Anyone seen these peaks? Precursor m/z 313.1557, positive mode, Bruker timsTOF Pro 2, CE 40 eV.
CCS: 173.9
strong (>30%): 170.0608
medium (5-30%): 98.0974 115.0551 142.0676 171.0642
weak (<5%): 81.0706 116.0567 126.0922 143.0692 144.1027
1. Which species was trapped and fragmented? [M+H]+
2. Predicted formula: C18H20N2O3
3. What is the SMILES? CC1CN(C(=O)c2c[nH]cc2-c2ccccc2)CC1(C)C(=O)O
